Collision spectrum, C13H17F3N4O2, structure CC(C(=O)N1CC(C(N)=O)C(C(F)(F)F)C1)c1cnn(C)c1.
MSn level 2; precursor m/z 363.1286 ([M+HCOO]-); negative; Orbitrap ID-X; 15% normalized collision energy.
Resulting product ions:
moz: 44.9977 rel_int: 100; moz: 121.0402 rel_int: 7; moz: 122.0242 rel_int: 4; moz: 141.0465 rel_int: 5; moz: 152.0825 rel_int: 8; moz: 155.0620 rel_int: 3; moz: 257.1039 rel_int: 37; moz: 277.1100 rel_int: 89; moz: 297.1164 rel_int: 64; moz: 317.1225 rel_int: 33; moz: 363.1284 rel_int: 3
